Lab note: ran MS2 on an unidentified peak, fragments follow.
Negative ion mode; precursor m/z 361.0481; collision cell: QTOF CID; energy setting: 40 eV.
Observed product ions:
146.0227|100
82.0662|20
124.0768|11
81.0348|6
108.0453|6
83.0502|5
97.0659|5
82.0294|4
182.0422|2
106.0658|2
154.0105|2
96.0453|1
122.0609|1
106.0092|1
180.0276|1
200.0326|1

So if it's [M-H]-, the molecule itself is 361.0481 + 1.0073 = 362.0554 Da.
Taking C14H13F3N2O4S from the 159 candidates at 10 ppm (+1.6 ppm error, RDBE 8).
Peak-by-peak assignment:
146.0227 C6H3F3N-, loss of C8H9NO4S
82.0294 C4H4NO-, loss of C10H8F3NO3S
81.0348 C5H5O-, loss of C9H7F3N2O3S
Bond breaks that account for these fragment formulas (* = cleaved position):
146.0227 *Nc1ccc(F)c(F)c1F
82.0294 *c1cc(C)on1
Our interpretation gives 2-[(5-methyl-1,2-oxazol-3-yl)methanesulfonyl]-N-(2,3,4-trifluorophenyl)propanamide (C14H13F3N2O4S): Cc1cc(CS(=O)(=O)C(C)C(=O)Nc2ccc(F)c(F)c2F)no1
